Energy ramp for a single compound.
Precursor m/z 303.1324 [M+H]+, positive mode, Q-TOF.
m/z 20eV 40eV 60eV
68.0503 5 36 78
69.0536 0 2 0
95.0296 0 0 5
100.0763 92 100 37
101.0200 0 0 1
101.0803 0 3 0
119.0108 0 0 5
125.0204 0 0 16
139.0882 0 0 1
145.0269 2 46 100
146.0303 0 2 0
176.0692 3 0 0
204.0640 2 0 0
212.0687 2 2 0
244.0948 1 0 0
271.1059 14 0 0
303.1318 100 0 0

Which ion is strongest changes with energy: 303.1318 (C14H18F3N2O2+) at the low end, 145.0269 (C7H4F3+) at the high end.
Provide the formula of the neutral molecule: C14H17F3N2O2. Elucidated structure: COC1CNC(C(=O)N(C)Cc2cc(F)c(F)c(F)c2)C1.
